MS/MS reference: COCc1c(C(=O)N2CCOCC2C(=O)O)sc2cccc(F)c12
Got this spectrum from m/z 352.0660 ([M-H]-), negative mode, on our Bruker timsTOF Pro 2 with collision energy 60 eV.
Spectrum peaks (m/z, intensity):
# mass, intensity, Ion
82.996, 0.072, 
101.006, 0.055, 
119.031, 0.324, 
133.047, 0.154, 
142.997, 0.042, C9H3S-
145.012, 0.242, C9H5S-
151.002, 0.251, C8H4FS-
157.011, 0.193, C10H5S-
163.002, 0.126, C9H4FS-
164.011, 0.439, 
165.018, 1.000, C9H6FS-
167.033, 0.044, C9H8FS-
177.018, 0.277, C10H6FS-
189.018, 0.057, 
195.028, 0.227, C10H8FOS-
